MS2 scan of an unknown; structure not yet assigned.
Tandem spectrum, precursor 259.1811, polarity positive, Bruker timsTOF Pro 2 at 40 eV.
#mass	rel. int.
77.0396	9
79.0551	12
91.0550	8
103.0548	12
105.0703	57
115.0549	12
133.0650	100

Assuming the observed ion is [M+H]+, M is 259.1811 - 1.0073 = 258.1738 Da.
Mass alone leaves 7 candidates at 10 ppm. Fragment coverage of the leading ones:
C16H22N2O +2.4 ppm, 96%
C6H20F2N8O +3.9 ppm, 31%
C14H27O2P -4.0 ppm, 6%
C9H19FN8 +8.3 ppm, 37%
The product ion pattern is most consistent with C16H22N2O (mass error +2.4 ppm, RDBE 7).
Working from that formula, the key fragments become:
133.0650 C9H9O+, loss of C7H14N2
115.0549 C9H7+, loss of C7H16N2O
105.0703 C8H9+, loss of C8H14N2O
103.0548 C8H7+, loss of C8H16N2O
91.0550 C7H7+, loss of C9H16N2O; benzyl/tropylium
79.0551 C6H7+, loss of C10H16N2O
77.0396 C6H5+, loss of C10H18N2O; phenyl
Substructure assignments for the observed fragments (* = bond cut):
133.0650 *C(=O)c1ccccc1CC
105.0703 *c1ccccc1CC
103.0548 *c1ccccc1CC
91.0550 *Cc1ccccc1*
The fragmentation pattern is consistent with CCc1ccccc1C(=O)N1CC2CCC(N)C2C1, formula C16H22N2O.
